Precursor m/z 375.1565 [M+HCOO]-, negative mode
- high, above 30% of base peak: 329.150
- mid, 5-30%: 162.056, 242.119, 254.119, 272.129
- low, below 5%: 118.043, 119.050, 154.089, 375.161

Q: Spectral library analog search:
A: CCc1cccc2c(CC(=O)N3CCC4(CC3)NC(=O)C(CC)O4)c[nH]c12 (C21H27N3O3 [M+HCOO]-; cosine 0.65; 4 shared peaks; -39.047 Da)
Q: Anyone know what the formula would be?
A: C18H22N2O4
Q: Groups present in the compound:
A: amide, benzene ring, pyrrolidine
Q: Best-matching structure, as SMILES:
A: CNC(=O)C12CCOCC1CN(C(=O)c1ccc3c(c1)CCO3)C2
Q: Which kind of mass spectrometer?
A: Bruker timsTOF Pro 2
Q: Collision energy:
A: stepped 20/40/60 eV
Q: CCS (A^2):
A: 188.0
